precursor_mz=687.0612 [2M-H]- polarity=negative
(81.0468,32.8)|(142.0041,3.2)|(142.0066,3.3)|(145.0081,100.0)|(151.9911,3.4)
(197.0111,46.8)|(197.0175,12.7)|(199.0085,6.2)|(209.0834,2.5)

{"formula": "C12H13ClN4O4S", "fragments": "151.9911 C7H3ClNO-; 145.0081 C4H5N2O2S-; 142.0066 C6H5ClNO-; 81.0468 C4H5N2-", "smiles": "Cn1cnc(S(=O)(=O)NCC(=O)Nc2ccc(Cl)cc2O)c1", "instrument": "Bruker timsTOF Pro 2", "collision_energy": "60 eV", "ccs": "236.8"}
